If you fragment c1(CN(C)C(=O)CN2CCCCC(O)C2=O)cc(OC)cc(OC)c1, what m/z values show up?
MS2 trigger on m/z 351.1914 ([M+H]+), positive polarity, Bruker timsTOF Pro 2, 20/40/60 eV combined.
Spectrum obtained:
(182.118 7%)|(170.082 100%)|(151.076 21%)|(142.087 48%)|(121.065 2%)|(114.092 57%)|(91.055 4%)|(85.065 10%)|(77.039 2%)|(70.065 6%).
CCS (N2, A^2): 181.3
